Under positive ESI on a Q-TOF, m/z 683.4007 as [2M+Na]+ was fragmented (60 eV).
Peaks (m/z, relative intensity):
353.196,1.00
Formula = C18H26N4O2
Precursor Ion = C36H52N8NaO4+
Fragments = 353.196 C18H26N4NaO2+
